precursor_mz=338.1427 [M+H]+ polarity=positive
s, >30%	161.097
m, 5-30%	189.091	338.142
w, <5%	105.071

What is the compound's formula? C17H23NO4S
Annotated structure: COc1cc(C2(C(=O)NCC3CCS(=O)(=O)C3)CC2)ccc1C
What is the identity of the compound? N-[(1,1-dioxo-1lambda6-thiolan-3-yl)methyl]-1-(3-methoxy-4-methylphenyl)cyclopropane-1-carboxamide
Instrument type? Bruker timsTOF Pro 2
CE: 20 eV
CCS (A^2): 183.2
